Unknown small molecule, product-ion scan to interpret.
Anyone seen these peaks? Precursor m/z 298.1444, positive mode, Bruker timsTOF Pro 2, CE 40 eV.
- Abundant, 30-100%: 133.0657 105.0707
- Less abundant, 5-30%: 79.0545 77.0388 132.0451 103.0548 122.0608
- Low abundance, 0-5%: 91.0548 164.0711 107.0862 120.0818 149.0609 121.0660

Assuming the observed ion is [M+H]+, M is 298.1444 - 1.0073 = 297.1371 Da.
My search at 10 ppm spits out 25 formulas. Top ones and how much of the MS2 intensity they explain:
C15H20FNO4 -1.7 ppm, 100%
C18H19NO3 +2.1 ppm, 100%
C13H20ClN5O +5.0 ppm, 100%
C12H20N5O2P +5.6 ppm, 100%
Coverage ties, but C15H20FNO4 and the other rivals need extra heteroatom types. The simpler C18H19NO3 is right (+2.1 ppm; RDBE 10).
Diagnostic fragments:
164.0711 C9H10NO2+, loss of C9H10O
133.0657 C9H9O+, loss of C9H11NO2
132.0451 C8H6NO+, loss of C10H14O2
122.0608 C7H8NO+, loss of C11H12O2
105.0707 C8H9+, loss of C10H11NO3
103.0548 C8H7+, loss of C10H13NO3
91.0548 C7H7+, loss of C11H13NO3; benzyl/tropylium
79.0545 C6H7+, loss of C12H13NO3
77.0388 C6H5+, loss of C12H15NO3; phenyl
Annotation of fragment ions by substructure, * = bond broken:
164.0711 *Nc1ccc(CC(=O)OC)cc1
133.0657 *C(=O)c1cc(C)cc(C)c1
122.0608 *C(=O)Nc1ccc(*)cc1
105.0707 *c1cc(C)cc(C)c1
Our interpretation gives methyl 2-[4-(3,5-dimethylbenzamido)phenyl]acetate (C18H19NO3): COC(=O)Cc1ccc(NC(=O)c2cc(C)cc(C)c2)cc1
